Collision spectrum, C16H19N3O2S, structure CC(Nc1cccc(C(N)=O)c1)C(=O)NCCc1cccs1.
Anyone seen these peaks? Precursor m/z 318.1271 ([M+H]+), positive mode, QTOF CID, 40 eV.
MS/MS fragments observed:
TALL, above 30% of base peak at m/z 120.081 [C8H10N+] 163.087 [C9H11N2O+].
MEDIUM, 5-30% at m/z 111.027 [C6H7S+] 118.065 [C8H8N+] 146.060 [C9H8NO+] 164.071 216.085.
SHORT, below 5% at m/z 77.039 [C6H5+] 91.054 103.055 [C8H7+] 119.073 [C8H9N+] 191.082 [C10H11N2O2+] 228.084.
